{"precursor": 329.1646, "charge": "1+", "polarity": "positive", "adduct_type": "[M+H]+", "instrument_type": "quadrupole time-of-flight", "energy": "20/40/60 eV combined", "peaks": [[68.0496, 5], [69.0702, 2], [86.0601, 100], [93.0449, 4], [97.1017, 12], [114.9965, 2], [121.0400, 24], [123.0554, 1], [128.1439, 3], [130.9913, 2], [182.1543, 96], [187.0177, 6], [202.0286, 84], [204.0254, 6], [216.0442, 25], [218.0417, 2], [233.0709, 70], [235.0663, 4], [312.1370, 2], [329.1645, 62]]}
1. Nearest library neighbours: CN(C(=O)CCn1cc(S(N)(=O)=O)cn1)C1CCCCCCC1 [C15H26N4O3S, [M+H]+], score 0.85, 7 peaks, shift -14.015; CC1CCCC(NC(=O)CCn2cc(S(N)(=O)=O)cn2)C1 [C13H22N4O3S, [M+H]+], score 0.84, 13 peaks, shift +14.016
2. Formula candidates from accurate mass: C14H21F5N2O (-0.2 ppm), C14H24N4O3S (+1.3 ppm), C13H26ClFN2O4 (+2.5 ppm), C18H26ClFO2 (-9.8 ppm); 43 CHNOPSFCl formulas within 10 ppm
3. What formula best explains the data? C14H24N4O3S
4. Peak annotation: 233.0709 C7H13N4O3S+; 182.1543 C11H20NO+; 86.0601 C4H8NO+
5. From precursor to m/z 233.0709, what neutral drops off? C7H12
6. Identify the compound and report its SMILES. CN(C(=O)CCn1cc(S(N)(=O)=O)cn1)C1CCCCCC1
